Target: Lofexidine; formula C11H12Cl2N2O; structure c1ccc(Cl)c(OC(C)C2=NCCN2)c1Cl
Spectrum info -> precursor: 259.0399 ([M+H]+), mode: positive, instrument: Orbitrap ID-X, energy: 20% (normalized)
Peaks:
intense, > 30 %: 98.0835
moderate, 5–30 %: 97.0757 259.0403
